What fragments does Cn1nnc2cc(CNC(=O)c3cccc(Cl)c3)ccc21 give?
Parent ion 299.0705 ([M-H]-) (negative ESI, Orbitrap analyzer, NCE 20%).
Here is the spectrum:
strong (>30%): 299.070 [C15H12ClN4O-]
medium (5-30%): 187.062 [C9H7N4O-]
weak (<5%): 116.050 [C8H6N-] 119.061
